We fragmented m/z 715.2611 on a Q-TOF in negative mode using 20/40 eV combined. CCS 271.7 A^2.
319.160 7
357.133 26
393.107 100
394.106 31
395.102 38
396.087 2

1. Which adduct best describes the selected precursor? [2M-H]-
2. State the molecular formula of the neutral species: C19H22N2O3S
